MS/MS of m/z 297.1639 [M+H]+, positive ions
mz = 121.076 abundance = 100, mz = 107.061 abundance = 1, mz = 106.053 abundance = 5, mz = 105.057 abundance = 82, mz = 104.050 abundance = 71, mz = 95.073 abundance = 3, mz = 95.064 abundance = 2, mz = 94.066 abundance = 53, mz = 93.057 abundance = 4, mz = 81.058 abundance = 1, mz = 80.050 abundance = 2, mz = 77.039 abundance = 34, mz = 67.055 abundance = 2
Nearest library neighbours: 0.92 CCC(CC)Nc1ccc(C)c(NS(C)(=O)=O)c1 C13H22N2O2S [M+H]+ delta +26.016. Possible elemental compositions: C15H24N2O2S (+2.6 ppm), C13H29O3PS (-3.0 ppm), C20H21FO (-3.4 ppm), C12H22F2N2O4 (+6.3 ppm), C17H25ClO2 (+7.8 ppm); 22 CHNOPSFCl formulas within 10 ppm. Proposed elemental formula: C15H24N2O2S. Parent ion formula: C15H25N2O2S+. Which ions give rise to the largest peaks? 121.076 C7H9N2+; 105.057 C7H7N+; 104.050 C7H6N+; 77.039 C6H5+. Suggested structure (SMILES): Cc1ccc(NC2CCCCCC2)cc1NS(C)(=O)=O. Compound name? N-[5-(cycloheptylamino)-2-methylphenyl]methanesulfonamide. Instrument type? Bruker timsTOF Pro 2. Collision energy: 60 eV. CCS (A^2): 174.7.
